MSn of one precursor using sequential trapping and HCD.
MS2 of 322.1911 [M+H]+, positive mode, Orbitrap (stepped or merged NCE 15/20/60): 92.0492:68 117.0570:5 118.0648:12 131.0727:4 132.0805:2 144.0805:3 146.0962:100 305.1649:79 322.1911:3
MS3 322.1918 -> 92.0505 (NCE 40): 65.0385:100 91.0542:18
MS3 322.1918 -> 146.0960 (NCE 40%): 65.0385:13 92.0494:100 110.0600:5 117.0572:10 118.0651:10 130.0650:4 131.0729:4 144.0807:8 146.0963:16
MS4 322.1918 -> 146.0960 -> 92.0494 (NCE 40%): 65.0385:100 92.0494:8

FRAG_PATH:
C20H24N3O+ -(C10H12N2O)-> C10H12N+ -(C4H6)-> C6H6N+
What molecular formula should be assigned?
C20H23N3O
Propose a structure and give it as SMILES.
NC1c2ccccc2CC1NC(=O)C1(c2cccnc2)CCCC1
